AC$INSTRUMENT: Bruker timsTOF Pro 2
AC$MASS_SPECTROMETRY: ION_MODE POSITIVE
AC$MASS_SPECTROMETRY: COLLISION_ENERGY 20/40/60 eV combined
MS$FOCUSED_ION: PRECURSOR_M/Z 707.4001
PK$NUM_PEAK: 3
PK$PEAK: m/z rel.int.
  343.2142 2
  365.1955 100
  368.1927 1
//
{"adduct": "[2M+Na]+", "formula": "C19H26N4O2", "fragments": "365.1955 C19H26N4NaO2+"}
